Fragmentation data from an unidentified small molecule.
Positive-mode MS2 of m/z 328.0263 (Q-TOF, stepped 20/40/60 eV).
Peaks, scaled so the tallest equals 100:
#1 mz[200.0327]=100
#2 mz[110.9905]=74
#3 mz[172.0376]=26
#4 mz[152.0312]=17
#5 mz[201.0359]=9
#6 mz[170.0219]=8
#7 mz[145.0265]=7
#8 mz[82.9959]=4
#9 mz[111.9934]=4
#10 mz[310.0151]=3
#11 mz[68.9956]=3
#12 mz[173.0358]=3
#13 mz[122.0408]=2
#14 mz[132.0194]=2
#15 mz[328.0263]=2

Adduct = [M+H]+
Formula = C14H8F3NO3S
Smiles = O=C(OCc1nc2cc(C(F)(F)F)ccc2o1)c1ccsc1
